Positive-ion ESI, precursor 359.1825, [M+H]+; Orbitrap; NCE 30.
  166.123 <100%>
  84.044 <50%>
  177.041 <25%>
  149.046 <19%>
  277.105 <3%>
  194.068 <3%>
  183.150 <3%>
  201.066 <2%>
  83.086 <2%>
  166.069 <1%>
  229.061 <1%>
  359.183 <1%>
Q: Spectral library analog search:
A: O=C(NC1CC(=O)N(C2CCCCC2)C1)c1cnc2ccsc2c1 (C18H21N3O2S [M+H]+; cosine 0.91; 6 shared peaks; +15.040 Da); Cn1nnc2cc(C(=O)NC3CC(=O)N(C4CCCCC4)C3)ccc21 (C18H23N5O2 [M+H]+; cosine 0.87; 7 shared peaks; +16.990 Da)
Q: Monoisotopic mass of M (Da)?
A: 358.1753
Q: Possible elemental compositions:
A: C17H22N6O3 (-0.3 ppm), C17H27F5S (-0.4 ppm), C12H23ClN10O (+2.1 ppm), C14H31FN2O3S2 (-2.2 ppm); 32 CHNOPSFCl formulas within 5 ppm
Q: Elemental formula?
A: C17H22N6O3
Q: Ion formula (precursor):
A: C17H23N6O3+
Q: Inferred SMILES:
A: O=C(Cn1ncn2nccc2c1=O)NC1CC(=O)N(C2CCCCC2)C1
